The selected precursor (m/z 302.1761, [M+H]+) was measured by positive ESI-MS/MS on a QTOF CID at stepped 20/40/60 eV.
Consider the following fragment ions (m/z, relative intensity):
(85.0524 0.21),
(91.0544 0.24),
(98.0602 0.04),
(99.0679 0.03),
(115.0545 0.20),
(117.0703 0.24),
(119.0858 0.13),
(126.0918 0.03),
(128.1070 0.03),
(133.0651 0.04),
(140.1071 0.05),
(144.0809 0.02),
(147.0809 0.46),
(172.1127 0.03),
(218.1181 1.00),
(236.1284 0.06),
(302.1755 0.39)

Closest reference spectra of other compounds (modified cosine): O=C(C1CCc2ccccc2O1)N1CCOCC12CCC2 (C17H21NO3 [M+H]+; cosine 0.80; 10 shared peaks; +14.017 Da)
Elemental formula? C18H23NO3
What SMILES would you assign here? O=C(COc1ccc2c(c1)CCC2)N1CCOCC12CCC2
